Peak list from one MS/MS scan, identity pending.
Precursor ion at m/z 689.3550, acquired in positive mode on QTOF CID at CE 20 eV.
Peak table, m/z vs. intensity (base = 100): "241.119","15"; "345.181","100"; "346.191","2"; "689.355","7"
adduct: [2M+H]+
neutral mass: 344.1736
precursor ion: C38H49N4O8+
fragments: 345.181 C19H25N2O4+, 241.119 C11H17N2O4+
formula: C19H24N2O4
rdbe: 9
groups: carboxylic acid; amide; lactam; benzene ring; piperidine
smiles: CC(c1ccccc1)N1CC(C(=O)N2CCCC(C(=O)O)C2)CC1=O
